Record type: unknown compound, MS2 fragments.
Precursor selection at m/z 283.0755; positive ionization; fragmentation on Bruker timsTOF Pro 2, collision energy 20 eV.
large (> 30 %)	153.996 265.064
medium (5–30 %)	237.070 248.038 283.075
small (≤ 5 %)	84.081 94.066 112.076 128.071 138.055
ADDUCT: [M+H]+
NEUTRAL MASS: 282.0674
PRECURSOR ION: C12H15N2O4S+
FRAGMENTS: 265.064 C12H13N2O3S+, 248.038 C12H10NO3S+, 237.070 C11H13N2O2S+, 153.996 C6H4NO2S+, 112.076 C6H10NO+
NEUTRAL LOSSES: H2O (water) to 265.064, CH2O2 (formic acid (or H2O + CO)) to 237.070
DIAGNOSTIC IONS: 84.081 = tetrahydropyridinium (piperidine type)
FORMULA: C12H14N2O4S
RDBE: 7
GROUPS: carboxylic acid; amide; piperidine; thiophene
NAME: 1-(4-carbamoylthiophene-2-carbonyl)piperidine-3-carboxylic acid
SMILES: NC(=O)c1csc(C(=O)N2CCCC(C(=O)O)C2)c1
